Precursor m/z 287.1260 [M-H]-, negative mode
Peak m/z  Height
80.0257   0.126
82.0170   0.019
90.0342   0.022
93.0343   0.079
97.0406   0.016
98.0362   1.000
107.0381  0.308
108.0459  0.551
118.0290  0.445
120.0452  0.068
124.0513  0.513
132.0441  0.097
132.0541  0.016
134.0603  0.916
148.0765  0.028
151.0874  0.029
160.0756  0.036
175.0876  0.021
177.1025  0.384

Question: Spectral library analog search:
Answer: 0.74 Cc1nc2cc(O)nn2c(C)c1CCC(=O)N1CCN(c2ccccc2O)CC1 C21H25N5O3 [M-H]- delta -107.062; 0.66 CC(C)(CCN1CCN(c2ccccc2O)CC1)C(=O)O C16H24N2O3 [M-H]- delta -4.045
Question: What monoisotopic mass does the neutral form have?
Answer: 288.1335
Question: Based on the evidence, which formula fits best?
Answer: C13H16N6O2
Question: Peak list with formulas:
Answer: 177.1025 C10H13N2O-; 134.0603 C8H8NO-; 132.0441 C8H6NO-; 118.0290 C7H4NO-; 108.0459 C6H6NO-
Question: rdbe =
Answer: 9
Question: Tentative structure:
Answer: O=C(Cn1cnnn1)N1CCN(c2ccccc2O)CC1
Question: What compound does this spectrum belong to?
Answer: 1-[4-(2-hydroxyphenyl)piperazin-1-yl]-2-(1H-1,2,3,4-tetrazol-1-yl)ethan-1-one
Question: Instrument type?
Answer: Bruker timsTOF Pro 2
Question: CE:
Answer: 40 eV
Question: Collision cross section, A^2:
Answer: 163.1
